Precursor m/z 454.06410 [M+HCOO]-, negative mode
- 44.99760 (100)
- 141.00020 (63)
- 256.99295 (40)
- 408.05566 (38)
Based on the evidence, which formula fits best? C18H19NO6S2. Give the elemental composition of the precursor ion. C19H20NO8S2-. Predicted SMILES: c1cccc(S(=O)(=O)C2CS(=O)(=O)CC2NCc2ccc3c(c2)OCO3)c1. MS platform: Orbitrap ID-X. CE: NCE 15%.
